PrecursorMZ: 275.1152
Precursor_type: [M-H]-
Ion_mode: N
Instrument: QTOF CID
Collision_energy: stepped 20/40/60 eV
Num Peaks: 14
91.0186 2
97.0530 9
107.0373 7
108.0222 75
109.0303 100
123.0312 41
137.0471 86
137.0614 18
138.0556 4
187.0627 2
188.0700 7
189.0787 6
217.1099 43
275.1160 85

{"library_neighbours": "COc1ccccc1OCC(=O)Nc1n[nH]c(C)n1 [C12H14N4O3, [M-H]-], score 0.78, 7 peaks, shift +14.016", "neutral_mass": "276.1222", "formula": "C13H16N4O3", "rdbe": "8", "groups": "amide; benzene ring", "smiles": "CCOc1ccccc1OCC(=O)Nc1n[nH]c(C)n1"}
